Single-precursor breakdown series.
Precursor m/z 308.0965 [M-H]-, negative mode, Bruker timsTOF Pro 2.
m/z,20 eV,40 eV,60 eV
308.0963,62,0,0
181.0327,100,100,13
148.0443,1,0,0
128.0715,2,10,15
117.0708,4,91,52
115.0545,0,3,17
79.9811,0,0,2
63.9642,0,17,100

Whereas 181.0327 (C9H9O2S-) is the most intense fragment under gentle conditions, 63.9642 (O2S-) prevails under harsh ones.
{"formula": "C15H19NO4S", "smiles": "CC1CCC(C(=O)O)N1S(=O)(=O)C1CC1c1ccccc1"}
